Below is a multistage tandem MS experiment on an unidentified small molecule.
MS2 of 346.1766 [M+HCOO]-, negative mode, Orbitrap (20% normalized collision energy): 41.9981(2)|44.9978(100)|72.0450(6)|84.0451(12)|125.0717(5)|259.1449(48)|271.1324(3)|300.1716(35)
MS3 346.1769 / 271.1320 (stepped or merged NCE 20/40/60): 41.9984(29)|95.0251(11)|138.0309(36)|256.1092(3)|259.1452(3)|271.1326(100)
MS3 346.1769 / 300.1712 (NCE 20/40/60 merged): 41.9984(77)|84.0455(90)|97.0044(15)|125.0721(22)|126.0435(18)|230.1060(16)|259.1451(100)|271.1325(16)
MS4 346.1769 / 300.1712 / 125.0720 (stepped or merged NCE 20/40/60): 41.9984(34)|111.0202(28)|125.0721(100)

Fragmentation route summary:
C18H24N3O4-, minus C3H7O2 gives C15H17N3O2-
C18H24N3O4-, minus CH2O2 gives C17H22N3O2-, minus C11H13NO gives C6H9N2O-
1. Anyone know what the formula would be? C17H23N3O2
2. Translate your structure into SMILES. CCc1onc(C)c1NC(=O)NC(C)c1cc(C)cc(C)c1
